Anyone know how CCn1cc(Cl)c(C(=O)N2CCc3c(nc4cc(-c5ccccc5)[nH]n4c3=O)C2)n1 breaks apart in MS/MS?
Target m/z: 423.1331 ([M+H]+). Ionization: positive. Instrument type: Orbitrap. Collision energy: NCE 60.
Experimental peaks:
# Ion m/z,I(rel),label
72.9839,0.04,
128.9850,0.70,C4H2ClN2O+
146.9956,0.15,
157.0163,0.76,C6H6ClN2O+
175.0270,1.00,
222.1029,0.03,C14H12N3+
265.1084,0.02,C15H13N4O+
